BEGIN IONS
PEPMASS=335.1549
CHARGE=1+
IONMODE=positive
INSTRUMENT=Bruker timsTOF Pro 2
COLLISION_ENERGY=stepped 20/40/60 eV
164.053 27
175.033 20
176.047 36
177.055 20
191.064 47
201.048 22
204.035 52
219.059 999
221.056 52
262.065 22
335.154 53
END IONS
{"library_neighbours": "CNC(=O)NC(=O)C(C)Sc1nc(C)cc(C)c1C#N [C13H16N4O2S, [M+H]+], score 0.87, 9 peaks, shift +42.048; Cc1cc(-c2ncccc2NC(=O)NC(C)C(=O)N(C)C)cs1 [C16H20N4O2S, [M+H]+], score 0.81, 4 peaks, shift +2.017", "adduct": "[M+H]+", "neutral_mass": "334.1463", "formula": "C16H22N4O2S", "smiles": "Cc1cc(C)c(C#N)c(SC(C)C(=O)NC(=O)NCC(C)C)n1"}
